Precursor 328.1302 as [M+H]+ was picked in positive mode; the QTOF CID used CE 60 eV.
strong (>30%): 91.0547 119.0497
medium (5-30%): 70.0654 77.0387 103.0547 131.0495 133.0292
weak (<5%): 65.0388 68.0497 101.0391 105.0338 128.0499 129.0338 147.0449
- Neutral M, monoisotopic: 327.1219
- Can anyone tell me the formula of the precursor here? C17H18N3O4+
- Fragment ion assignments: 119.0497 C8H7O+, 91.0547 C7H7+, 70.0654 C4H8N+
- Loss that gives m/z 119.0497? C9H11N3O3
- Which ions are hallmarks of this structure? 105.0338 = benzoyl, 91.0547 = benzyl/tropylium, 77.0387 = phenyl, 70.0654 = pyrrolinium (proline/pyrrolidine immonium)
- Neutral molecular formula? C17H17N3O4
- How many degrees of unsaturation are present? 11
- Can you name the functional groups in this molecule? lactone, amide, benzene ring, pyrrolidine
- Proposed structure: Cc1nc(C2CCCN2C(=O)C2Cc3ccccc3C(=O)O2)no1
- Compound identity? 3-[2-(5-methyl-1,2,4-oxadiazol-3-yl)pyrrolidine-1-carbonyl]-3,4-dihydro-1H-2-benzopyran-1-one
